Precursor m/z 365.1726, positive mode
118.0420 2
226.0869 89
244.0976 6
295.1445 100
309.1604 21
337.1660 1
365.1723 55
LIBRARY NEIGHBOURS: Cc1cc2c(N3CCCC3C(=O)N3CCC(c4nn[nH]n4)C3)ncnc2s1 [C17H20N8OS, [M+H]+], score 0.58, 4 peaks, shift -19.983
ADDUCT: [M+H]+
CANDIDATE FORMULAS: C19H20N6O2 (+1.5 ppm), C27H21F (+7.1 ppm), C16H24N6O2S (-7.7 ppm); 75 CHNOPSFCl formulas within 10 ppm
FORMULA: C19H20N6O2
SMILES: Cc1ccc(OCc2cccc(C(=O)N3CCCC3c3nnn[nH]3)c2)cn1
INSTRUMENT: Bruker timsTOF Pro 2
COLLISION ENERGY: 20 eV
CCS: 180.0
